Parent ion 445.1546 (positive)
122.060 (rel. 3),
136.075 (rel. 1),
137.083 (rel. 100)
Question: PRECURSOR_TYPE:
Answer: [M+H]+
Question: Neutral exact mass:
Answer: 444.1467
Question: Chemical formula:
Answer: C21H24N4O5S
Question: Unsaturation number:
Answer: 12
Question: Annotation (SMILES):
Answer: COc1ccc(NS(=O)(=O)c2cc(-c3[nH]ncc3C(=O)N3CCCC3)oc2C)c(C)c1
Question: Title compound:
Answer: N-(4-METHOXY-2-METHYLPHENYL)-2-METHYL-5-[4-(PYRROLIDINE-1-CARBONYL)-1H-PYRAZOL-5-YL]FURAN-3-SULFONAMIDE
Question: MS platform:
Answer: Orbitrap ID-X
Question: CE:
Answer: NCE 30%
